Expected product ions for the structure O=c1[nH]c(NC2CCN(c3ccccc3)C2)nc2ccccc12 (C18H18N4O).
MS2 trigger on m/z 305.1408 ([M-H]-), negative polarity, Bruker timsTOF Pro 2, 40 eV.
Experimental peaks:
[81.0457, 63] / [92.0510, 227] / [93.0454, 27] / [117.0460, 234] / [142.0410, 63] / [158.0725, 44] / [159.0563, 59] / [160.0521, 999] / [171.0569, 21] / [184.0516, 74] / [186.1038, 146] / [198.0680, 22] / [200.0832, 325] / [212.0834, 165] / [305.1412, 54]
